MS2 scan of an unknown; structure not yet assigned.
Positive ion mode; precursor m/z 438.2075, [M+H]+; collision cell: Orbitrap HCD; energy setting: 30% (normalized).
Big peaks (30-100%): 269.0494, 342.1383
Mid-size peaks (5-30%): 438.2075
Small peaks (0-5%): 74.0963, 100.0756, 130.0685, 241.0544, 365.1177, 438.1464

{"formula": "C22H27N7OS", "smiles": "CCN(CC)C(=O)CSc1nc2ccccc2c2nc(CCn3nc(C)cc3C)nn12"}
